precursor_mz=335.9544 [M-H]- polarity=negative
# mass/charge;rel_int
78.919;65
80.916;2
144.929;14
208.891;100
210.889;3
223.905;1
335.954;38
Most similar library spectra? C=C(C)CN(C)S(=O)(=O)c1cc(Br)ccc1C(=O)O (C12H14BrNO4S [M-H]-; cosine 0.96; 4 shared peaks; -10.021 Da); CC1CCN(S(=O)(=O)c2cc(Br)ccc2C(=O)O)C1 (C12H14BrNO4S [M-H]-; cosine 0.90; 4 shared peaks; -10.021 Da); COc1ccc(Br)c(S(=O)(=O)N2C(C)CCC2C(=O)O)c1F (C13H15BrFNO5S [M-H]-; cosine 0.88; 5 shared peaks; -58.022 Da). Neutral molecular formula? C10H12BrNO5S. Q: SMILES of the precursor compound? CC1(C(=O)O)CCCN1S(=O)(=O)c1ccc(Br)o1. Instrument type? Bruker timsTOF Pro 2. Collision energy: 20/40/60 eV combined. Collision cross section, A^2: 225.7.
